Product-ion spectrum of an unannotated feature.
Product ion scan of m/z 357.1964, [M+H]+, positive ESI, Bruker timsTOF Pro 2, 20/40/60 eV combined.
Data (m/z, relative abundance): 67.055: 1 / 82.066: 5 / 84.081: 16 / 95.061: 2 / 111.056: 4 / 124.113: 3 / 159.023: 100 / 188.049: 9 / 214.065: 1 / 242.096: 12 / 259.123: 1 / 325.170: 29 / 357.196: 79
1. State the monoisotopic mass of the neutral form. 356.1882
2. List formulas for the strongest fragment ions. 325.170 C15H25N4O2S+; 242.096 C10H16N3O2S+; 84.081 C5H10N+
3. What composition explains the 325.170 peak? C15H25N4O2S+
4. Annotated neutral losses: CH4O (methanol) to 325.170
5. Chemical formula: C16H28N4O3S
6. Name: 1-[(3,5-dimethyl-1H-pyrazol-4-yl)sulfonyl]-N-[(1R,2R)-2-methoxycyclopentyl]piperidin-4-amine
7. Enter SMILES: COC1CCCC1NC1CCN(S(=O)(=O)c2c(C)n[nH]c2C)CC1
